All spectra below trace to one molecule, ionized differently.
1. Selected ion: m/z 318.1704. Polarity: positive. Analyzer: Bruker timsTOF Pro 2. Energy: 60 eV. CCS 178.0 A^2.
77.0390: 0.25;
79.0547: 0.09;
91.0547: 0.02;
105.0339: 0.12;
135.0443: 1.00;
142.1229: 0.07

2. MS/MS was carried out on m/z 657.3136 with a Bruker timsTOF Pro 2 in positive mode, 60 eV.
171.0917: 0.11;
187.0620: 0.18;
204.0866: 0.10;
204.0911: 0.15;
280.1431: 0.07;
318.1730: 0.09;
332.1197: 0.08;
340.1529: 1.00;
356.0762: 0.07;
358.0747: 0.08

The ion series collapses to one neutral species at 317.1631 from 318.1704 as [M+H]+; 317.1622 from 657.3136 as [2M+Na]+.
1. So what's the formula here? C18H23NO4
2. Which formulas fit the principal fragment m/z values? from the [2M+Na]+ precursor, 340.1529 C18H23NNaO4+; 280.1431 C17H21NaO2+
3. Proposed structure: O=C(CCc1ccc2c(c1)OCO2)N1CCC2(CCOCC2)C1
